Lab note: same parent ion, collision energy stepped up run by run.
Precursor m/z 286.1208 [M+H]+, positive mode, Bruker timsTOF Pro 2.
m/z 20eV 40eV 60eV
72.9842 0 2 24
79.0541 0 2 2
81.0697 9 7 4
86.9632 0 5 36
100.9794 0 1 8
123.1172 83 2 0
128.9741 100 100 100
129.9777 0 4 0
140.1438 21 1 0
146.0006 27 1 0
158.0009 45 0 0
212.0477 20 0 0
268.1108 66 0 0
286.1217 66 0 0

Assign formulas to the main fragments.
268.1108 C14H19ClNO2+; 212.0477 C10H11ClNO2+; 158.0009 C6H5ClNO2+; 146.0006 C5H5ClNO2+; 140.1438 C9H18N+; 128.9741 C5H2ClO2+; 123.1172 C9H15+; 72.9842 C3H2Cl+
Formula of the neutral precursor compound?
C14H20ClNO3
Output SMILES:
CC(C)CC1(CO)CCCN1C(=O)c1ccoc1Cl
